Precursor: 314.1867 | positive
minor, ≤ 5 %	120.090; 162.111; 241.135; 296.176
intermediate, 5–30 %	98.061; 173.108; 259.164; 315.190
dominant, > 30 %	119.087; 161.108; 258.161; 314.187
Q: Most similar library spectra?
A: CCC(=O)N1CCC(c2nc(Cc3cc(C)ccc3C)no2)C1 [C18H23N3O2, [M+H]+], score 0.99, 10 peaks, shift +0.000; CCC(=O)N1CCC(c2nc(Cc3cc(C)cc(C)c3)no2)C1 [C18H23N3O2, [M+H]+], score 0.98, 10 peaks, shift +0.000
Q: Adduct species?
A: [M+H-H2O]+
Q: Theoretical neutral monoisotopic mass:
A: 331.1896
Q: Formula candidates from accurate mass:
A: C18H25N3O3 (+1.2 ppm), C16H30NO4P (-3.8 ppm), C15H29N3O3S (-9.0 ppm), C10H26FN5O6 (+9.9 ppm); 24 CHNOPSFCl formulas within 10 ppm
Q: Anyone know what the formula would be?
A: C18H25N3O3
Q: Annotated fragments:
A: 258.161 C15H20N3O+; 173.108 C11H13N2+; 161.108 C10H13N2+; 119.087 C9H11+; 98.061 C5H8NO+
Q: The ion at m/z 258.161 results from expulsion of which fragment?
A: C3H4O
Q: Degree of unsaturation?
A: 8
Q: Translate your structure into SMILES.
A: c12ccccc1CC(C(=O)NC1CC(N(CC)CC(=O)O)C1)NC2
Q: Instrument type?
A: Bruker timsTOF Pro 2
Q: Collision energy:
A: 20 eV
Q: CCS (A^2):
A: 167.7
